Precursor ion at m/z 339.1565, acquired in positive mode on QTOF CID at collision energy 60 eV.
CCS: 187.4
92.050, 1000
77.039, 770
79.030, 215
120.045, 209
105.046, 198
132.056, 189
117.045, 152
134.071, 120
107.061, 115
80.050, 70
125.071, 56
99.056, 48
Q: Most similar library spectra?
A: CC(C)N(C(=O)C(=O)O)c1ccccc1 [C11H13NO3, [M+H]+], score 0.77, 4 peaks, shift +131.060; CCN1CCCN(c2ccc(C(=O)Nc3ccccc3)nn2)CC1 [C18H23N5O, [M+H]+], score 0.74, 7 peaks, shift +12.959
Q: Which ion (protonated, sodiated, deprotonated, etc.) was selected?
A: [M+H]+
Q: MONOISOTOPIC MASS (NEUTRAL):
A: 338.1491
Q: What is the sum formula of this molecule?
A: C17H18N6O2
Q: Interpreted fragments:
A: 92.050 C6H6N+; 79.030 C4H3N2+; 77.039 C6H5+
Q: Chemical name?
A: 6-[3-(2-oxoimidazolidin-1-yl)azetidin-1-yl]-N-phenylpyridazine-3-carboxamide
Q: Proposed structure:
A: O=C(Nc1ccccc1)c1ccc(N2CC(N3CCNC3=O)C2)nn1
